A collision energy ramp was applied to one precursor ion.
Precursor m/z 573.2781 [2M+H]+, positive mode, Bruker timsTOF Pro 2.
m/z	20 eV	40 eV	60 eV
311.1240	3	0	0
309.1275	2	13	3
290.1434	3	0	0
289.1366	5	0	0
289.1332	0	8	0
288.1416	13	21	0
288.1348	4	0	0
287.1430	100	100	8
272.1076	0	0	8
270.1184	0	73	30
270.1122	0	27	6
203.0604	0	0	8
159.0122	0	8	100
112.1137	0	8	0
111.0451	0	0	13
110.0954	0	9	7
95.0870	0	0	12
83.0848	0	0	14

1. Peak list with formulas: 159.0122 C6H7O3S+, 95.0870 C7H11+, 83.0848 C6H11+
2. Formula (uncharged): C13H22N2O3S
3. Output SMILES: Cc1cc(S(=O)(=O)N2CCCC(C)C2CN)c(C)o1
